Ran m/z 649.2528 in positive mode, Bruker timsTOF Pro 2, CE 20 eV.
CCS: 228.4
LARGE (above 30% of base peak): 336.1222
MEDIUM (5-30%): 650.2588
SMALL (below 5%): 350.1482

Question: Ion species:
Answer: [2M+Na]+
Question: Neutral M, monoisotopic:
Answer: 313.1314
Question: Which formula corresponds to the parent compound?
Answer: C18H19NO4
